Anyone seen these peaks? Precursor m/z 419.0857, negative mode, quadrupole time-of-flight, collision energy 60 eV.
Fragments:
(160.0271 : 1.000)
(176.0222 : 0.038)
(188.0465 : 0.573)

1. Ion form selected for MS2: [M-H]-
2. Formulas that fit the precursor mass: C18H20N4O4S2 (+0.9 ppm), C19H21N2O5PS (+5.0 ppm), C12H15F6N6O2P (+7.5 ppm); 271 CHNOPSFCl formulas within 10 ppm
3. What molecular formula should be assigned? C18H20N4O4S2
4. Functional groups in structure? sulfonamide, benzene ring, thiazole, pyrimidine
5. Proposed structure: CCc1nc2c(s1)C(N(C)S(=O)(=O)c1ccc3[nH]c(=O)[nH]c(=O)c3c1)CCC2
